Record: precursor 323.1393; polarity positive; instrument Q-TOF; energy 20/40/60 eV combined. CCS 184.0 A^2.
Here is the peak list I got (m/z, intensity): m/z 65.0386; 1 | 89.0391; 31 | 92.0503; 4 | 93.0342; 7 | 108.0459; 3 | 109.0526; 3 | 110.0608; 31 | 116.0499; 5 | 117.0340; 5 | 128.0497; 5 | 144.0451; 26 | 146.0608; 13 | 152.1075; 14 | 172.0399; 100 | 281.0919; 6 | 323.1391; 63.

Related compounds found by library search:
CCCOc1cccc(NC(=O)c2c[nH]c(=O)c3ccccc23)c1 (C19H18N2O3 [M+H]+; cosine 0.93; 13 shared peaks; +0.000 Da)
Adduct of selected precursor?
[M+H]+
What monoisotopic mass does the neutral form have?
322.1317
What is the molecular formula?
C19H18N2O3
Top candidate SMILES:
CCCOc1ccc(NC(=O)c2c[nH]c(=O)c3ccccc23)cc1
